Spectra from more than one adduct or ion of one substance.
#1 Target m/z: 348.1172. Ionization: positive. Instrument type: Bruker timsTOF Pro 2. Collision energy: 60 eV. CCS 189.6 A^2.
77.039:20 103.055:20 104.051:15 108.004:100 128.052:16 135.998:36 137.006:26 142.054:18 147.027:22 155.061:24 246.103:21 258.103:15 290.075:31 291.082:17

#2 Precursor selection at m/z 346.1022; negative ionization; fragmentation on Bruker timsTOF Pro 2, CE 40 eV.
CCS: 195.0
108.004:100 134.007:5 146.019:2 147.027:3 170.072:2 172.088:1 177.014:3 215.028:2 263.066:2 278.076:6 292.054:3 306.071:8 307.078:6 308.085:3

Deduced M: 347.1099 from 348.1172 as [M+H]+, 347.1095 from 346.1022 as [M-H]-.
Q: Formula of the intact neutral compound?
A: C20H17N3OS
Q: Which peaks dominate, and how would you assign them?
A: from the [M+H]+ precursor, 290.075 C17H12N3S+; 155.061 C10H7N2+; 147.027 C9H7S+; 137.006 C7H5OS+; 108.004 C6H4S+
Q: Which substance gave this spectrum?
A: N-(4-methyl-1-phenyl-1H-pyrazol-3-yl)-3-(prop-2-yn-1-ylsulfanyl)benzamide
Q: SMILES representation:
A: C#CCSc1cccc(C(=O)Nc2nn(-c3ccccc3)cc2C)c1
